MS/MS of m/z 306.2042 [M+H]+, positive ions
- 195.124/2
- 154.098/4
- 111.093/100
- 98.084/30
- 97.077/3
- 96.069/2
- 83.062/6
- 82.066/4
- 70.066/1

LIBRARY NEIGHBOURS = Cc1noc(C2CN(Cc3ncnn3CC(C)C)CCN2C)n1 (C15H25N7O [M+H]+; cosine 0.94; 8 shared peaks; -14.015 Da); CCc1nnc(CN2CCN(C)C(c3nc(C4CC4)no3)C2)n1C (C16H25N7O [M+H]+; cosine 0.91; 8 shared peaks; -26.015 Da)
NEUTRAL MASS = 305.1964
CANDIDATE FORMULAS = C16H26F3NO (+0.9 ppm), C14H23N7O (+1.7 ppm), C9H23F4N7 (+6.0 ppm), C18H27NO3 (-7.1 ppm), C11H27N7OS (-9.4 ppm); 13 CHNOPSFCl formulas within 10 ppm
FORMULA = C14H23N7O
NAME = 1-methyl-2-(3-methyl-1,2,4-oxadiazol-5-yl)-4-{[1-(propan-2-yl)-1H-1,2,4-triazol-5-yl]methyl}piperazine
SMILES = Cc1noc(C2CN(Cc3ncnn3C(C)C)CCN2C)n1
INSTRUMENT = Bruker timsTOF Pro 2
COLLISION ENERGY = 40 eV
CCS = 170.8
